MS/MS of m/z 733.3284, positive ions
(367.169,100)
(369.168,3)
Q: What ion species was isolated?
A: [2M+H]+
Q: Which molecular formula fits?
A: C18H26N2O4S
Q: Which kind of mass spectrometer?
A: Bruker timsTOF Pro 2
Q: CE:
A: 20 eV
Q: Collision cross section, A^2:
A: 266.7
